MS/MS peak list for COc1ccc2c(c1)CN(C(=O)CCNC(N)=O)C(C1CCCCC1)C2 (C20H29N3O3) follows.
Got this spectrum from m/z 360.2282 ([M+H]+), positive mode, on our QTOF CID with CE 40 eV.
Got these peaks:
Abundant (30-100%): m/z 147.0813 [C10H11O+] / 150.0920 [C9H12NO+] / 246.1856 [C16H24NO+]
Less abundant (5-30%): m/z 83.0859 [C6H11+] / 112.1125 [C7H14N+] / 121.0654 [C8H9O+] / 132.0577 / 135.0812 [C9H11O+] / 161.0968 [C11H13O+] / 176.0708 [C10H10NO2+] / 204.1027 [C12H14NO2+] / 229.1589 [C16H21O+] / 247.1078 [C13H15N2O3+] / 300.1956 [C19H26NO2+] / 343.2010 [C20H27N2O3+]
Low abundance (0-5%): m/z 91.0549 [C7H7+]
Ion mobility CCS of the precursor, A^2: 194.2
